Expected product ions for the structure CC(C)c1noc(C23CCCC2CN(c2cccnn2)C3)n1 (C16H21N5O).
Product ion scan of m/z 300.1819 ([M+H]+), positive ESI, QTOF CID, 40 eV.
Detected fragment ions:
188.1190	100	C11H14N3+
96.0564	37	C4H6N3+
108.0562	35	C5H6N3+
132.0564	28	C7H6N3+
93.0705	24	C7H9+
171.0924	15	C11H11N2+
91.0549	12	C7H7+
77.0397	10
146.0720	9	C8H8N3+
160.0879	6	C9H10N3+
147.0800	5
122.0718	5	C6H8N3+
81.0709	5	C6H9+
